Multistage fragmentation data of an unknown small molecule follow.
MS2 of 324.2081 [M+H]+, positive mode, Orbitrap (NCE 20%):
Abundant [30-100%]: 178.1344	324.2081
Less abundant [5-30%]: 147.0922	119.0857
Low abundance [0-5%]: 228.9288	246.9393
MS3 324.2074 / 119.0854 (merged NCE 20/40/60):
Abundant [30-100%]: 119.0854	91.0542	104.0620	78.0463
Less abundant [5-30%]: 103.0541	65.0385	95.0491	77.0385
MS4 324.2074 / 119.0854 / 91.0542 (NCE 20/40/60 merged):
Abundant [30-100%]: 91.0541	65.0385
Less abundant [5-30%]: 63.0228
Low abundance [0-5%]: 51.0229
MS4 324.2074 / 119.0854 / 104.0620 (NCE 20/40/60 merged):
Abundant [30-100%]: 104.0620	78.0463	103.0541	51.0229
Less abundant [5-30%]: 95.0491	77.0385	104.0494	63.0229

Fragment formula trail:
C20H26N3O+, minus C11H15N3O gives C9H11+, minus C2H4 gives C7H7+
C20H26N3O+, minus C11H15N3O gives C9H11+, minus CH3 gives C8H8+
Formula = C20H25N3O
Smiles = n1c(C)ccnc1C1CCN(C(=O)Cc2ccc(CC)cc2)CC1
Name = 2-(4-ethylphenyl)-1-[4-(4-methylpyrimidin-2-yl)piperidin-1-yl]ethan-1-one
